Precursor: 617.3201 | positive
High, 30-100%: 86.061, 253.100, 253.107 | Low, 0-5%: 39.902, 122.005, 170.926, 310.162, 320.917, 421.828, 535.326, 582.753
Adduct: [2M+H]+
Formula: C16H24N2O2S
Fragments: 253.100 C12H17N2O2S+, 86.061 C4H8NO+
Smiles: CC(C)(C)SCc1cccc(NC(=O)C2COCCN2)c1
Name: N-{3-[(tert-butylsulfanyl)methyl]phenyl}morpholine-3-carboxamide
Instrument: Bruker timsTOF Pro 2
Collision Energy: 40 eV
Ccs: 237.6
